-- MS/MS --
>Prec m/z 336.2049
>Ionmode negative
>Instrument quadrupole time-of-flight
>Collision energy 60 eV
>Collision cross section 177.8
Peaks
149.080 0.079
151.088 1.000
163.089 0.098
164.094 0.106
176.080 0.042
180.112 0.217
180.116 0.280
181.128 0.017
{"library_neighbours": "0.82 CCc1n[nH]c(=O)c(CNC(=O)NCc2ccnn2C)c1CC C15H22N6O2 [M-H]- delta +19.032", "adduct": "[M-H]-", "neutral_mass": "337.2114", "formula": "C16H27N5O3", "fragments": "163.089 C9H11N2O-; 151.088 C8H11N2O-", "rdbe": "6", "smiles": "C1CN(CCNC(=O)NCc2c(CC)c(CC)n[nH]c2=O)CCO1", "name": "3-[(5,6-diethyl-3-oxo-2,3-dihydropyridazin-4-yl)methyl]-1-[2-(morpholin-4-yl)ethyl]urea"}
